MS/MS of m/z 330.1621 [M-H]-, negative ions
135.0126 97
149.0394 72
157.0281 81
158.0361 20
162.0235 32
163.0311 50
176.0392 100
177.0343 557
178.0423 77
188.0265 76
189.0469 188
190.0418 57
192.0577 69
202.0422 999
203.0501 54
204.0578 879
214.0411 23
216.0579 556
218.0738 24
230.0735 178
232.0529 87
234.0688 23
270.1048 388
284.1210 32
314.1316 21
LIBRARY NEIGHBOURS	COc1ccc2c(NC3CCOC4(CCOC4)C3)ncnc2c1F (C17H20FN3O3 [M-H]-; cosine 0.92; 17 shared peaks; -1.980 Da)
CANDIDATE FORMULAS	C18H22FN3O2 (-0.7 ppm), C19H26NO2P (-2.2 ppm), C21H21N3O (+2.8 ppm); 17 CHNOPSFCl formulas within 5 ppm
FORMULA	C18H22FN3O2
FRAGMENTS	270.1048 C15H13FN3O-; 216.0579 C11H7FN3O-; 204.0578 C10H7FN3O-; 202.0422 C10H5FN3O-; 189.0469 C10H6FN2O-
SMILES	COc1ccc2c(NC3CCOC4(CCCC4)C3)ncnc2c1F
INSTRUMENT	Orbitrap ID-X
COLLISION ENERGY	NCE 60%
